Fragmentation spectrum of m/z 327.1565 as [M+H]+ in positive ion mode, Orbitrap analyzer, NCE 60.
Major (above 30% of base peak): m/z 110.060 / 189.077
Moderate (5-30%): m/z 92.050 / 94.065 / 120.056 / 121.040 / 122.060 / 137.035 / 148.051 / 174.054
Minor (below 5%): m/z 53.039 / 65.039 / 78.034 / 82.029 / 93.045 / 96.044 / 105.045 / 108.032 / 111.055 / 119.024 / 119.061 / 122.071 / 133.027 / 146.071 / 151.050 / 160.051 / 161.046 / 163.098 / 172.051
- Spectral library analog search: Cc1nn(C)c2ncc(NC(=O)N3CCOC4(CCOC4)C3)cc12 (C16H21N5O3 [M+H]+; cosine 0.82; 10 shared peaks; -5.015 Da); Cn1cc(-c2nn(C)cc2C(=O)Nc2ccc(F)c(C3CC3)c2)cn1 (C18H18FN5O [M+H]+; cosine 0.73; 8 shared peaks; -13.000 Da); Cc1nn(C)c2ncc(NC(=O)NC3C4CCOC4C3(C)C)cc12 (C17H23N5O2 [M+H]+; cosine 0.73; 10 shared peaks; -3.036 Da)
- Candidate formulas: C16H18N6O2 (+0.3 ppm), C13H27FN2O2S2 (-1.8 ppm), C10H24Cl2N8 (-2.7 ppm), C11H18F4N6O (+4.3 ppm); 24 CHNOPSFCl formulas within 5 ppm
- Formula: C16H18N6O2
- Major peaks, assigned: 189.077 C9H9N4O+, 148.051 C7H6N3O+, 122.060 C7H8NO+, 121.040 C6H5N2O+, 110.060 C6H8NO+
- Substructures: methoxy; urea; pyridine; pyrazole
- Any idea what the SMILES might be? COc1ncccc1CNC(=O)Nc1cnc2c(c1)c(C)nn2C
